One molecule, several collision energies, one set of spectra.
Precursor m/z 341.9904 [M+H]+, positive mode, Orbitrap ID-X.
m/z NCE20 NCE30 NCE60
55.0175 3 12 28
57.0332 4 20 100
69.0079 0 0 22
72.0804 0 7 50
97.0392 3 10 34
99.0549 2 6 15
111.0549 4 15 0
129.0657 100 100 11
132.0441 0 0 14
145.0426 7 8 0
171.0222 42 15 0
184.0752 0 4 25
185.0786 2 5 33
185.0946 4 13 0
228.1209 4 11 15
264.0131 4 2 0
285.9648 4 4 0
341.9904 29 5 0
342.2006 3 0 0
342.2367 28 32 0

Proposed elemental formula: C12H12BrN3O2S. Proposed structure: CCc1nnc(SCC(=O)Nc2cccc(Br)c2)o1.
